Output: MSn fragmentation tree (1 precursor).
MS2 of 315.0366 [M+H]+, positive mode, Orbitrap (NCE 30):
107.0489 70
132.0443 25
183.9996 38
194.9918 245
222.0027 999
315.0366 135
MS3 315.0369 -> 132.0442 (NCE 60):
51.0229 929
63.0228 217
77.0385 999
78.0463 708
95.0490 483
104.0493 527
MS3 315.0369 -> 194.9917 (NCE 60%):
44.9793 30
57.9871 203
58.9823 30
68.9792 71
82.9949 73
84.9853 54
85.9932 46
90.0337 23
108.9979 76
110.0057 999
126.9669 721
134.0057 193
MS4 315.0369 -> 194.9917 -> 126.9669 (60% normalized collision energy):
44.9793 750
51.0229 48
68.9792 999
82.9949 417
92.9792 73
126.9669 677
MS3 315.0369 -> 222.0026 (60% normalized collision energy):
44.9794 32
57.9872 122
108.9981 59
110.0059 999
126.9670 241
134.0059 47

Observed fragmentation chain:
C14H11N4OS2+ -(C6H5O)-> C8H6N4S2+
Candidate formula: C14H10N4OS2
In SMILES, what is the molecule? c1ccc(OCc2nn3c(-c4cccs4)nnc3s2)cc1
What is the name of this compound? 6-(phenoxymethyl)-3-(thiophen-2-yl)[1,2,4]triazolo[3,4-b][1,3,4]thiadiazole
